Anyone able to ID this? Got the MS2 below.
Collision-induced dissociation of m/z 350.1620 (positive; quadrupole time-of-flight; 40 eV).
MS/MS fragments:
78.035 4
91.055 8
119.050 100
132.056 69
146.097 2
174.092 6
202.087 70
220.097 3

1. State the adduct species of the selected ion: [M+H]+
2. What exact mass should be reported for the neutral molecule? 349.1539
3. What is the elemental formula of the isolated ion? C19H20N5O2+
4. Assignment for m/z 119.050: C8H7O+
5. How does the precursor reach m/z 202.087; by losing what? C7H8N4
6. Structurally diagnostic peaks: 91.055 = benzyl/tropylium
7. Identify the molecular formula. C19H19N5O2
8. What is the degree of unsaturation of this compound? 13
9. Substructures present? amide; lactam; benzene ring; pyridine
10. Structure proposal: c1cccc2nnc(CNC(=O)c3cccc(CN4CCCC4=O)c3)n12
